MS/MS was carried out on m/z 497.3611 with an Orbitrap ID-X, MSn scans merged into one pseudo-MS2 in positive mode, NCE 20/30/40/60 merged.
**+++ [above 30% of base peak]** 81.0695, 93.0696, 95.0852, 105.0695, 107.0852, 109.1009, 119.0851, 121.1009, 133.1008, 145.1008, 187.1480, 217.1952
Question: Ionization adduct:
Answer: [M+H-H2O]+
Question: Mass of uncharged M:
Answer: 514.3658
Question: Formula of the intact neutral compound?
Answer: C32H50O5
Question: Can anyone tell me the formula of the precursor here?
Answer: C32H49O4+
Question: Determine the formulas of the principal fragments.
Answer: 187.1480 C14H19+; 121.1009 C9H13+; 109.1009 C8H13+; 107.0852 C8H11+; 95.0852 C7H11+
Question: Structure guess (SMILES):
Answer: CC(=O)OC1CCC2(C)C(CCC3(C)C2C(O)C=C2C4C(C)C(C)CCC4(C)CCC23C)C1(C)C(=O)O
Question: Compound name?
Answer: 3-O-acetyl-11-hydroxy-beta-boswellic acid
